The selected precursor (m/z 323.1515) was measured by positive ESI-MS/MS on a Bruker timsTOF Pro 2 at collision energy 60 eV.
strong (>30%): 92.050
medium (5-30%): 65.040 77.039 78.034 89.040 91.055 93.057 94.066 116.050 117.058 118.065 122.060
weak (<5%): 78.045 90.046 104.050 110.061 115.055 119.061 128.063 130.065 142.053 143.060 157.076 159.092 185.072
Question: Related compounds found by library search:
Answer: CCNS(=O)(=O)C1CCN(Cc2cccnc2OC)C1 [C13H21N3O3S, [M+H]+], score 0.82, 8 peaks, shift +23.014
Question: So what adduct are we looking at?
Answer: [M+H]+
Question: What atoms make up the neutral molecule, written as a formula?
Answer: C18H18N4O2
Question: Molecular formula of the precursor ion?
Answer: C18H19N4O2+
Question: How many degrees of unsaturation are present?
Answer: 12
Question: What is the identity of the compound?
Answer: N-[(2-methoxypyridin-3-yl)methyl]-5-methyl-1-phenyl-1H-pyrazole-3-carboxamide
Question: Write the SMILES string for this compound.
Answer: COc1ncccc1CNC(=O)c1cc(C)n(-c2ccccc2)n1
